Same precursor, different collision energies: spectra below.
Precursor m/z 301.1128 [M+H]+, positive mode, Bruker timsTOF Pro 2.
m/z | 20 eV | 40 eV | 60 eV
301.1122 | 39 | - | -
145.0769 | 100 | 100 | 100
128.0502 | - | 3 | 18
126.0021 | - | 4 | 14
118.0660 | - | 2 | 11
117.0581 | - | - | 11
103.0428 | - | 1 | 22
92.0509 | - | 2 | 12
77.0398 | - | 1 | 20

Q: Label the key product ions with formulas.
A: 145.0769 C9H9N2+, 128.0502 C9H6N+, 126.0021 C5H4NOS+, 77.0398 C6H5+
Q: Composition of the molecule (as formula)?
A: C15H16N4OS
Q: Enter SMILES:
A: Cc1nc(C(=O)N(C)Cc2nc3ccccc3n2C)cs1
Q: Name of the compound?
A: N,2-dimethyl-N-[(1-methyl-1H-1,3-benzodiazol-2-yl)methyl]-1,3-thiazole-4-carboxamide
